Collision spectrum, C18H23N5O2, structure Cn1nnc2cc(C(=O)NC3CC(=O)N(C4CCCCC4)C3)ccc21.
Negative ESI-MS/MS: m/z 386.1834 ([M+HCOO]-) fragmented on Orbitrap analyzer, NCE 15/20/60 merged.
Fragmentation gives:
41.9981; 17 "CNO-" | 44.9977; 28 | 175.0620; 2 "C8H7N4O-" | 340.1777; 100 "C18H22N5O2-"
